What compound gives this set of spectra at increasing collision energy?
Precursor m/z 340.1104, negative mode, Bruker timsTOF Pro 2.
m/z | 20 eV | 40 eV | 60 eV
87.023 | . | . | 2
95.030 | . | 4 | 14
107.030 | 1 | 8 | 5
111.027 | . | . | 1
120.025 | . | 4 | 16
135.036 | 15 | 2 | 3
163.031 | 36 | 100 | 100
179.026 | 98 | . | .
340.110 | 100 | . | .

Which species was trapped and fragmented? [M-H]-. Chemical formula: C18H16FN3O3. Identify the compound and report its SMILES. CC(C)Oc1ccc(-c2nonc2NC(=O)c2ccc(F)cc2)cc1.
